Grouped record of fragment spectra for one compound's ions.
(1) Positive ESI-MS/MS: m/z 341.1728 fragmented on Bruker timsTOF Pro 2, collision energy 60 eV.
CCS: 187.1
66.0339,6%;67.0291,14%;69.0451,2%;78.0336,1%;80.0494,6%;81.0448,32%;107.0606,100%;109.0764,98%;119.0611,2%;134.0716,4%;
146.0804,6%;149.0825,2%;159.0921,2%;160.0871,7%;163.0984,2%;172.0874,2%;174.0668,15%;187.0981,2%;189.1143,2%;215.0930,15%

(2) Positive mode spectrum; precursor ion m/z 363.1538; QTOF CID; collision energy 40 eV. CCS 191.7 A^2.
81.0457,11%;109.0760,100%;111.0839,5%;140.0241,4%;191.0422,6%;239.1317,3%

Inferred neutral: 340.1655 from 341.1728 as [M+H]+; 340.1646 from 363.1538 as [M+Na]+
1. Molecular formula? C17H20N6O2
2. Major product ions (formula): from the [M+H]+ precursor, 215.0930 C11H11N4O+, 109.0764 C6H9N2+, 107.0606 C6H7N2+, 81.0448 C4H5N2+, 67.0291 C3H3N2+
3. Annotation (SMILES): O(CCCn1cccn1)C(=O)c1cn(-c2nc(C)cc(C)n2)nc1C
4. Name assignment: 3-(1H-pyrazol-1-yl)propyl 1-(4,6-dimethylpyrimidin-2-yl)-3-methyl-1H-pyrazole-4-carboxylate
